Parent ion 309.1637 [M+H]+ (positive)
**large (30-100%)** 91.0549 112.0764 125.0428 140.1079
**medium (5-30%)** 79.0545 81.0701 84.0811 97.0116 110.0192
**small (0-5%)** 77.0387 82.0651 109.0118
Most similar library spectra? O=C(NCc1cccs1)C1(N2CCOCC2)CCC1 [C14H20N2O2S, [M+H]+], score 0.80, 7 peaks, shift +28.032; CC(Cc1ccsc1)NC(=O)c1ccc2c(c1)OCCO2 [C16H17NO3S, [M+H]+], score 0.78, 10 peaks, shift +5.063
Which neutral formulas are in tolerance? C16H24N2O2S (+1.9 ppm), C21H21FO (-4.0 ppm), C13H26Cl2N4 (+9.6 ppm); 28 CHNOPSFCl formulas within 10 ppm
Provide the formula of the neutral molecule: C16H24N2O2S
What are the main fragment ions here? 140.1079 C8H14NO+, 112.0764 C6H10NO+, 91.0549 C7H7+
Key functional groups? amide; tertiary amine; morpholine; thiophene
Compound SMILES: CCc1ccc(CNC(=O)C2(N3CCOCC3)CCC2)s1
Instrument: Bruker timsTOF Pro 2
CE: 60 eV
Collision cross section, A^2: 176.0
